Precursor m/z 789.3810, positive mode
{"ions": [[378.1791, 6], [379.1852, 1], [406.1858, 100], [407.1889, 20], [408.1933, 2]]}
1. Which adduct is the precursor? [2M+Na]+
2. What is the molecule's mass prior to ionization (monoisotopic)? 383.1957
3. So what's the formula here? C20H25N5O3
4. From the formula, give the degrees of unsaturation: 11
5. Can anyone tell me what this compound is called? N-{[4-(4-methylpent-4-enoyl)morpholin-3-yl]methyl}-2-(1H-1,2,3-triazol-1-yl)benzamide
6. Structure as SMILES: C=C(C)CCC(=O)N1CCOCC1CNC(=O)c1ccccc1-n1ccnn1
7. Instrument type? Bruker timsTOF Pro 2
8. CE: 40 eV
9. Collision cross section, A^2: 271.0
